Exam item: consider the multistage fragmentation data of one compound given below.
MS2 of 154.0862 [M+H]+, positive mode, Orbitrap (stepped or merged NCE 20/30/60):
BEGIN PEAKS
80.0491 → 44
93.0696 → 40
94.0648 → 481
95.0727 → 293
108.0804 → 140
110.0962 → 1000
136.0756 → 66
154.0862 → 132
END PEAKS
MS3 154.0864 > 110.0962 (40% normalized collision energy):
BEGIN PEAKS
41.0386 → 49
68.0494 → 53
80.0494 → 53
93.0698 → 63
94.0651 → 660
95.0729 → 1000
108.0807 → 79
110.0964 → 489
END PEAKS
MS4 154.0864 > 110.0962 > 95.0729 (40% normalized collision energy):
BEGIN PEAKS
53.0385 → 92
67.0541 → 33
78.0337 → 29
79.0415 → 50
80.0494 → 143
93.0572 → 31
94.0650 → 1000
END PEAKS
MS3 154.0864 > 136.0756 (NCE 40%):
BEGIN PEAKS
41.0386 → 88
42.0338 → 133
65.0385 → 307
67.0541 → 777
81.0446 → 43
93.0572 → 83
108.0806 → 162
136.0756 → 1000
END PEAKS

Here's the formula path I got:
C8H12NO2+ -(CO2)-> C7H12N+ -(CH3)-> C6H9N+
C8H12NO2+ -(H2O)-> C8H10NO+
Q: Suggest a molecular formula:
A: C8H11NO2
Q: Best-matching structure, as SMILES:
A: Cc1cc(C(=O)O)c(C)n1C
Q: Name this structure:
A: 1,2,5-trimethyl-1H-pyrrole-3-carboxylic acid
